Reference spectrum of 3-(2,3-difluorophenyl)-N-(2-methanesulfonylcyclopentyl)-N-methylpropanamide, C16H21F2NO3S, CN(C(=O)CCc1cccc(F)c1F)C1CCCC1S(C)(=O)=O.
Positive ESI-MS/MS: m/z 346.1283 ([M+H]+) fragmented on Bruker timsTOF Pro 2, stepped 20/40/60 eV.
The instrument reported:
# big peaks (30-100%)
178.0904
# mid-size peaks (5-30%)
98.0971 141.0518
# small peaks (0-5%)
101.0390 121.0455 127.0360 346.1285
CCS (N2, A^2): 169.6
